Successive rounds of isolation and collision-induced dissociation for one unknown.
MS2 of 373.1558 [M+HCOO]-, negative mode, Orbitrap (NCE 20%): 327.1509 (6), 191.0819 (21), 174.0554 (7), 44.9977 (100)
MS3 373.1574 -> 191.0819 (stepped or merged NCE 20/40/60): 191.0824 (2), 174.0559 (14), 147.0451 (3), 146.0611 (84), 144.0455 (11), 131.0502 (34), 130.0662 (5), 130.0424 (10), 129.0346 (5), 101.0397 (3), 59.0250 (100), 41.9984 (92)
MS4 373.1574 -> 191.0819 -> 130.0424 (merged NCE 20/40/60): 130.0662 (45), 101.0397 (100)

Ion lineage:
C20H22FN2O4- -(C10H11FO2)-> C10H11N2O2- -(CH5N2O)-> C9H6O-
Molecular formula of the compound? C19H21FN2O2
Write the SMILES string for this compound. CC(Cc1ccccc1F)NC(=O)NC1Cc2ccccc2C1O
